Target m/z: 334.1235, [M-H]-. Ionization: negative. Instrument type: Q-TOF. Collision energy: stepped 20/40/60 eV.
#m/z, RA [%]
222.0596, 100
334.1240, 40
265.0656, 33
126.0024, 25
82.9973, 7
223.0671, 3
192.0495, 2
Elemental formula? C16H21N3O3S
Inferred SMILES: CC(C)c1noc(C(NC(=O)c2ccsc2)C2CCOCC2)n1
